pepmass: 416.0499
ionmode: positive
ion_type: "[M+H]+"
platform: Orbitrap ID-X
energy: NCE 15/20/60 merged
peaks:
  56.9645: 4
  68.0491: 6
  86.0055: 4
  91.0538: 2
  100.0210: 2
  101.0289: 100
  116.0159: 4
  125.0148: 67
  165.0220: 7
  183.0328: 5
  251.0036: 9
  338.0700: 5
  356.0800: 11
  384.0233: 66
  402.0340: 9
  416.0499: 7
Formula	C16H18ClN3O4S2
Smiles	COC(=O)c1cn(Cc2ccc(Cl)cc2)nc1S(=O)(=O)N1CCSCC1
